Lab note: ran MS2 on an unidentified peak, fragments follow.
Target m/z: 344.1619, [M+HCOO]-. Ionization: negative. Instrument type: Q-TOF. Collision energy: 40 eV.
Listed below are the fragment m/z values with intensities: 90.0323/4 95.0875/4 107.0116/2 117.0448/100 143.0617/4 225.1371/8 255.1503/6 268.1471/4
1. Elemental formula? C17H21N3O2
2. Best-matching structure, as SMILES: N#Cc1ccc(N2CCC(C3OCCC3C(N)=O)CC2)cc1
